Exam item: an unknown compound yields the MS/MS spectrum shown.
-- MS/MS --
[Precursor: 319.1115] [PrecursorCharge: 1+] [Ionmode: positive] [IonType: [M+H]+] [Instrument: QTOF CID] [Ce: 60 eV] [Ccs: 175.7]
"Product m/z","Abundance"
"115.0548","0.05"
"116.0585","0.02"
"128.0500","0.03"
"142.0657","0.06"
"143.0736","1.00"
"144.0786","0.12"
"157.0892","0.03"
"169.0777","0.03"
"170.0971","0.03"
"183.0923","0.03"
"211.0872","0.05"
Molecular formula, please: C16H18N2O3S
Tentative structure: CSCCC(NC(=O)c1cc(C)nc2ccccc12)C(=O)O
Compound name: (2S)-2-[(2-methylquinolin-4-yl)formamido]-4-(methylsulfanyl)butanoic acid
